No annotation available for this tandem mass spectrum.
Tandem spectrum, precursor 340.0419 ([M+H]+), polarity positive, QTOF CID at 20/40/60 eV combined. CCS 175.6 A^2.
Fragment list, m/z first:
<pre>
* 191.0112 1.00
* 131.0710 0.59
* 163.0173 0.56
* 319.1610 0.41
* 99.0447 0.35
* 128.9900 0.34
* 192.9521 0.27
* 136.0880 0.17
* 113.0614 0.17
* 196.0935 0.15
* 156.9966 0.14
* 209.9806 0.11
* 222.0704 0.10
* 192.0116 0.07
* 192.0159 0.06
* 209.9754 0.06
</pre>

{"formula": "C12H15ClFNO5S", "smiles": "COC(=O)C(O)C(C)(C)NS(=O)(=O)c1cccc(Cl)c1F"}
